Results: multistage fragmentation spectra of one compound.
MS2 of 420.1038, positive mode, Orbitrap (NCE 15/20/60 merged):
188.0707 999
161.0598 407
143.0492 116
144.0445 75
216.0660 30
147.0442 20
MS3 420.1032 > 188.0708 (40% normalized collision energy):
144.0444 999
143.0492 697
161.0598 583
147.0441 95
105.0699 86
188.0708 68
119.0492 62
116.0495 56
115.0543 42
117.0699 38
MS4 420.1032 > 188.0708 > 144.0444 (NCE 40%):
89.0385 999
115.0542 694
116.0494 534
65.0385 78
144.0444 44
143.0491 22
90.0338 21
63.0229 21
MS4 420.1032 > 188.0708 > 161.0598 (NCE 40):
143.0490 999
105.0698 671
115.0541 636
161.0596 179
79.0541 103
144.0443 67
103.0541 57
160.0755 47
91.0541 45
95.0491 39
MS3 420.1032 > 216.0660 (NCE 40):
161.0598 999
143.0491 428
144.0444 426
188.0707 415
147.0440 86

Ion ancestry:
C19H19FN3O5S+ -(C8H9FN2O3S)-> C11H10NO2+ -(C2H4O)-> C9H6NO+
C19H19FN3O5S+ -(C8H9FN2O3S)-> C11H10NO2+ -(CHN)-> C10H9O2+
C19H19FN3O5S+ -(C7H9FN2O2S)-> C12H10NO3+
1. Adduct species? [M+H]+
2. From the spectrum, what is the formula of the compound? C19H18FN3O5S
3. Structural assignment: c1(NS(C)(=O)=O)cc(NC(=O)C(C)N2C(=O)c3ccc(C)cc3C2=O)ccc1F
